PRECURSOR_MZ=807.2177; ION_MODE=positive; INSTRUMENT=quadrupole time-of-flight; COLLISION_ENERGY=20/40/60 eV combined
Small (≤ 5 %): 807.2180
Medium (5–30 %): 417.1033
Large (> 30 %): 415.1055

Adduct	[2M+Na]+
Formula	C17H20N4O5S
